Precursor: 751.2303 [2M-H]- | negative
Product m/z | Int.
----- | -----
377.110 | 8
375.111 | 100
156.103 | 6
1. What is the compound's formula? C19H21ClN2O4
2. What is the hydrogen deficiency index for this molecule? 10
3. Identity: 3-(1-{2-[2-(4-chlorophenyl)-1,3-oxazol-4-yl]acetyl}piperidin-2-yl)propanoic acid
4. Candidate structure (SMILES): O=C(O)CCC1CCCCN1C(=O)Cc1coc(-c2ccc(Cl)cc2)n1
5. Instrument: Bruker timsTOF Pro 2
6. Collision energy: 20 eV
7. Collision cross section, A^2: 268.1
